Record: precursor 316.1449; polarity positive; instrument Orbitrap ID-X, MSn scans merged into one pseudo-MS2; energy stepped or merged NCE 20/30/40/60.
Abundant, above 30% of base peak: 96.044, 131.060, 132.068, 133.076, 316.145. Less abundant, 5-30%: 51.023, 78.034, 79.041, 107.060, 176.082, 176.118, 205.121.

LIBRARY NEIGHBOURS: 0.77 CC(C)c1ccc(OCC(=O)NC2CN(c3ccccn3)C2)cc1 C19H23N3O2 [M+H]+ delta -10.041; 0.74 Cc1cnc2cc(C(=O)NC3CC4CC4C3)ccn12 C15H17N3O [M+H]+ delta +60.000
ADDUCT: [M+H]+
CANDIDATE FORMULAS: C17H18FN3O2 (-2.2 ppm), C10H23F2N5S2 (+4.2 ppm), C19H22ClNO (-4.3 ppm); 19 CHNOPSFCl formulas within 5 ppm
FORMULA: C17H18FN3O2
FRAGMENTS: 133.076 C8H9N2+; 132.068 C8H8N2+; 131.060 C8H7N2+
SMILES: CC(Oc1ccccc1F)C(=O)NC1CN(c2ccccn2)C1
